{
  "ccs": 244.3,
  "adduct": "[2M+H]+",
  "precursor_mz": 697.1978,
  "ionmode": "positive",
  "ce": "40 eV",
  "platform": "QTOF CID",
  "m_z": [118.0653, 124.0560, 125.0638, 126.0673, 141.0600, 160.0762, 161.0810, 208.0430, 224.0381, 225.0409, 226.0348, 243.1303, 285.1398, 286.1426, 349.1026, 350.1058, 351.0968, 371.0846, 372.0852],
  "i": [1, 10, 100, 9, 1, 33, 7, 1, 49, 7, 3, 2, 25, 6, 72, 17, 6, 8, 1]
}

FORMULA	C17H17FN2O3S
SMILES	CC(=O)N1CCc2ccc(S(=O)(=O)Nc3ccc(F)cc3C)cc21
